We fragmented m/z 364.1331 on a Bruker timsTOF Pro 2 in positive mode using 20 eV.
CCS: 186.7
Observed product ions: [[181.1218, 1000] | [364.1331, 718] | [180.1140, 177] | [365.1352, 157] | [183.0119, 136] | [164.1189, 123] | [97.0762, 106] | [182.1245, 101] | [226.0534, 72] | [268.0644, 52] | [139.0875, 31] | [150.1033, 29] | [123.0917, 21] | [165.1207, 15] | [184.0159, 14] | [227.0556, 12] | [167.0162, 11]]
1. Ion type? [M+H]+
2. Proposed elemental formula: C17H21N3O4S
3. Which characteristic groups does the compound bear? sulfonamide, benzene ring, morpholine, pyrazole
4. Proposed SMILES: CCn1cc(C2CN(S(=O)(=O)c3ccc4c(c3)CCO4)CCO2)cn1
